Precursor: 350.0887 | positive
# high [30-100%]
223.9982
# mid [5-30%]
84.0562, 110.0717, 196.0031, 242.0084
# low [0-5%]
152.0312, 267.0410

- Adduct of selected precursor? [M+H]+
- Uncharged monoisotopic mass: 349.0809
- Candidate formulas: C15H13F2N5OS (+1.5 ppm), C11H18F3NO6S (+2.1 ppm), C10H8F5N9 (-2.5 ppm), C20H10F3N3 (-3.6 ppm), C8H18F2N5O4PS (+8.3 ppm); 96 CHNOPSFCl formulas within 10 ppm
- what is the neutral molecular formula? C15H13F2N5OS
- Report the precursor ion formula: C15H14F2N5OS+
- Molecular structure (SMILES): CC(NC(=O)c1csc(-c2c(F)cccc2F)n1)c1nncn1C
- MS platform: Bruker timsTOF Pro 2
- Collision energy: 40 eV
- CCS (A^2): 181.9
